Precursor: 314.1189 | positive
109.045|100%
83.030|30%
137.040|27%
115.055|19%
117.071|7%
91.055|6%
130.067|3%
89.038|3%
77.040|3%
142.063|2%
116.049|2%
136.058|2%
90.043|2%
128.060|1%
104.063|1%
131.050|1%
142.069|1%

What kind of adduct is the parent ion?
[M+H]+
Top-ranked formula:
C18H16FNO3
Main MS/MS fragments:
137.040 C8H6FO+, 115.055 C9H7+, 109.045 C7H6F+
Structure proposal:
O=C(O)c1ccc2c(c1)CCN(C(=O)c1ccc(CF)cc1)C2
MS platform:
Bruker timsTOF Pro 2
Energy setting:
60 eV
Collision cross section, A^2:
245.2
